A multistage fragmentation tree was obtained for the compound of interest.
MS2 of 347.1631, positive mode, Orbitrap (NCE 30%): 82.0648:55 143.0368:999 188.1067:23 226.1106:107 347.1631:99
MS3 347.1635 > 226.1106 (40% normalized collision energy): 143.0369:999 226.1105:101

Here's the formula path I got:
C18H24ClN4O+ -(C7H7NO)-> C11H17ClN3+
{"adduct": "[M+H]+", "formula": "C18H23ClN4O", "smiles": "Clc1c(CN2CCC(NC(=O)c3ccccc3)CC2)nn(C)c1C"}
